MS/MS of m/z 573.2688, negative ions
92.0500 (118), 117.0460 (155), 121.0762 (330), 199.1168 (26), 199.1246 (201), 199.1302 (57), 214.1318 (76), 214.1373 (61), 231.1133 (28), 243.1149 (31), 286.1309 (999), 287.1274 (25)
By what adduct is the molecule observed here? [2M-H]-. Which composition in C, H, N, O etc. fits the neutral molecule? C14H17N5O2. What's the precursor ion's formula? C28H33N10O4-. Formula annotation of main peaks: 286.1309 C14H16N5O2-, 92.0500 C6H6N-. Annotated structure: c1ccc(-n2nnnc2CNC2(C(=O)O)CCCC2)cc1. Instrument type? Bruker timsTOF Pro 2. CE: 40 eV. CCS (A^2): 231.2.
